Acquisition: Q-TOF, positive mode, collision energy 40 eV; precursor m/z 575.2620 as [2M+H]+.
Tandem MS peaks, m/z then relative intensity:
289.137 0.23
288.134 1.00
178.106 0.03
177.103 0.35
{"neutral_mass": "287.1270", "precursor_ion": "C30H35N6O6+", "formula": "C15H17N3O3", "rdbe": "9", "smiles": "CN1CCc2ccc(NC(=O)C3CCC(=O)N3)cc2C1=O"}
